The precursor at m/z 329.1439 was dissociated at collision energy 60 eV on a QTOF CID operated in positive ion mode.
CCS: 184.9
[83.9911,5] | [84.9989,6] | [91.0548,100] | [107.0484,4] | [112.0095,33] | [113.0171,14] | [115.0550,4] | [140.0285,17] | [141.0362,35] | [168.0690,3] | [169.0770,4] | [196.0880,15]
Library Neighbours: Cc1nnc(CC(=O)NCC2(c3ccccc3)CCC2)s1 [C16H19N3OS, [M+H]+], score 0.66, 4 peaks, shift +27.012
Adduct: [M+H]+
Neutral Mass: 328.1358
Candidate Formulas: C13H23ClF2N2O3 (+0.3 ppm), C15H25N2O2PS (-2.5 ppm), C17H20N4OS (+2.6 ppm), C13H25FO6S (+3.2 ppm); 50 CHNOPSFCl formulas within 10 ppm
Formula: C17H20N4OS
Diagnostic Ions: 91.0548 = benzyl/tropylium
Smiles: O=C(CNc1cncc(SCc2ccccc2)n1)N1CCCC1
